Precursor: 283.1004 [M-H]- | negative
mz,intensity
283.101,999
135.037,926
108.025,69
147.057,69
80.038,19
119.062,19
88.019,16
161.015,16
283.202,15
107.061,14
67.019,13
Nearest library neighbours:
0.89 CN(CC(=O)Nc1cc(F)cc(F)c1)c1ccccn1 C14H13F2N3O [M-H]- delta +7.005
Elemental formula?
C15H13FN4O
Note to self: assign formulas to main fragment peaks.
147.057 C8H7N2O-; 135.037 C7H4FN2-; 108.025 C6H3FN-
Structure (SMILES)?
c1cc(NC(=O)C2CCn3ccnc3C2)cc(C#N)c1F
MS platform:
Bruker timsTOF Pro 2
CE:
20/40/60 eV combined
Collision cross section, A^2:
166.2
